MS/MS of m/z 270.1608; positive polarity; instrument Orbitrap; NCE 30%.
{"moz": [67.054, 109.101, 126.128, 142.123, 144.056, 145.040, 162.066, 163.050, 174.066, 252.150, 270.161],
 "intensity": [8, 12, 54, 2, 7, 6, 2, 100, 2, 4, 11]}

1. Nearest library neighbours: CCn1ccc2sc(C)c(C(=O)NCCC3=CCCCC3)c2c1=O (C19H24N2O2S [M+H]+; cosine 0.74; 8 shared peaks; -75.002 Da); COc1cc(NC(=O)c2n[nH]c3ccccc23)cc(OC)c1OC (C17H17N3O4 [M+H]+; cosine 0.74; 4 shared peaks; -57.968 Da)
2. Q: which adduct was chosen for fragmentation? [M+H]+
3. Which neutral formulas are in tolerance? C8H21ClFN7 (+1.6 ppm), C16H19N3O (+2.6 ppm), C14H24NO2P (-3.5 ppm), C15H24ClNO (-4.2 ppm); 5 CHNOPSFCl formulas within 5 ppm
4. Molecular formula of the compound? C16H19N3O
5. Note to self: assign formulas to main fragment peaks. 145.040 C8H5N2O+; 144.056 C8H6N3+; 126.128 C8H16N+; 109.101 C8H13+; 67.054 C5H7+
6. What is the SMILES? O=C(c1c[nH]c2cccnc12)N1CCCC1C1CCC1
